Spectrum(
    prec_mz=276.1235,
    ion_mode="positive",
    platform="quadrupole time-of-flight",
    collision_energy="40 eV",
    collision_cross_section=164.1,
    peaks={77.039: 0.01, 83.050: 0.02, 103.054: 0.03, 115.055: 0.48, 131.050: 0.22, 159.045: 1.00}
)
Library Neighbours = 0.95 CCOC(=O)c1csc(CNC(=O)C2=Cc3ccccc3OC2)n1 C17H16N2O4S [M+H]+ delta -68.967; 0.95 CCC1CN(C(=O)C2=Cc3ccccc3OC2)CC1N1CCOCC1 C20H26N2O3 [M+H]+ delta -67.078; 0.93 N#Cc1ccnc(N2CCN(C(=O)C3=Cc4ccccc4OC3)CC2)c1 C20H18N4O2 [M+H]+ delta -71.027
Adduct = [M+H]+
Formula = C15H17NO4
Groups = amide, alcohol, benzene ring
Smiles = O=C(NCC1(CO)COC1)C1=Cc2ccccc2OC1
Name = N-{[3-(hydroxymethyl)oxetan-3-yl]methyl}-2H-chromene-3-carboxamide
